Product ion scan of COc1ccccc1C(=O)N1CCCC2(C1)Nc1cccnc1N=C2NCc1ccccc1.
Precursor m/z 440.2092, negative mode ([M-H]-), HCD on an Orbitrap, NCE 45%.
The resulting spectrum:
80.0499: 14 "C5H6N-";
118.0404: 92 "C6H4N3-";
136.0397: 67 "C7H6NO2-";
186.1031: 19 "C11H12N3-";
213.1139: 33 "C12H13N4-";
223.0983: 14 "C13H11N4-";
301.1090: 16 "C18H13N4O-";
333.1353: 100 "C19H17N4O2-"
